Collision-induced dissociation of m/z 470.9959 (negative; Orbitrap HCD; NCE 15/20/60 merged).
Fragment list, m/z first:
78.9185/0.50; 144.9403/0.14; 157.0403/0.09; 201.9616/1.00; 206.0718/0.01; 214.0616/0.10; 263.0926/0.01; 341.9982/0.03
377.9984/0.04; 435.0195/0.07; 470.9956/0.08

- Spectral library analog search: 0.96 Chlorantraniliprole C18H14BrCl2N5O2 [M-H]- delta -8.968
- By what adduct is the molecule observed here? [M-H]-
- What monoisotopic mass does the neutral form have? 472.0050
- Formula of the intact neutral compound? C19H14BrClN6O2
- Note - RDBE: 15
- So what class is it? Benzenoids > Benzene and substituted derivatives > Anilides
- Title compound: Cyantraniliprole
- Output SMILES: CNC(=O)c1cc(C#N)cc(C)c1NC(=O)c1cc(Br)nn1-c1ncccc1Cl
